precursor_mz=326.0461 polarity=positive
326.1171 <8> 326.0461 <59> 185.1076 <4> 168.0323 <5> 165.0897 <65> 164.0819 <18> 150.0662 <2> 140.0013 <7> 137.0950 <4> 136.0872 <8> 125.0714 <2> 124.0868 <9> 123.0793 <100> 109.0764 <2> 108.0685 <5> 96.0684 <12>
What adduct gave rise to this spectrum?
[M+H]+
Neutral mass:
325.0385
Candidate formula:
C14H13Cl2N3O2
Top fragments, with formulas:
165.0897 C8H11N3O+; 164.0819 C8H10N3O+; 123.0793 C6H9N3+
Rings/DBs:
9
What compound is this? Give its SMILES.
Cc1cc(C)nc(NC(=O)COc2ccc(Cl)cc2Cl)n1
MS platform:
Orbitrap ID-X
Which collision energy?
stepped or merged NCE 20/30/60
